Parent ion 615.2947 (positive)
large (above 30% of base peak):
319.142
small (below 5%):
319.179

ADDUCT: [2M+Na]+
FORMULA: C18H20N2O2
FRAGMENTS: 319.142 C18H20N2NaO2+
RDBE: 10
INSTRUMENT: Bruker timsTOF Pro 2
COLLISION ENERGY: 40 eV
CCS: 246.6
